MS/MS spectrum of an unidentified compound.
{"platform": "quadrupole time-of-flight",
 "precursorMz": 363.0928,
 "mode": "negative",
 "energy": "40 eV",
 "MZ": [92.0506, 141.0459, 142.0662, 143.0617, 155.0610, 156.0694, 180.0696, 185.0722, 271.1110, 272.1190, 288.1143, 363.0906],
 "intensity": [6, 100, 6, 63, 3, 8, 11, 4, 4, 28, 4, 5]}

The [M-H]- assignment implies a neutral mass of 363.0928 + 1.0073 = 364.1001 Da.
Considering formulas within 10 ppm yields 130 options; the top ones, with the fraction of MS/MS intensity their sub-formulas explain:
C16H17FN4O3S -1.3 ppm, 100%
C10H18FN8O2PS +1.6 ppm, 100%
C19H16N4O2S +1.9 ppm, 100%
C8H19ClF2N8O2S -2.1 ppm, 100%
C17H21N2O3PS -2.7 ppm, 100%
Tie-break: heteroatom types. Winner C19H16N4O2S (+1.9 ppm, RDBE 14); runner-up C16H17FN4O3S needs more element kinds.
Product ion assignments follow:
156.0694 C10H8N2-, loss of C9H7N2O2S
143.0617 C9H7N2-, loss of C10H8N2O2S
142.0662 C10H8N-, loss of C9H7N3O2S
141.0459 C9H5N2-, loss of C10H10N2O2S
92.0506 C6H6N-, loss of C13H9N3O2S
These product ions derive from O=S(=O)(Nc1ccc(-c2ccc[nH]2)cc1)c1cnn(-c2ccccc2)c1, molecular formula C19H16N4O2S.
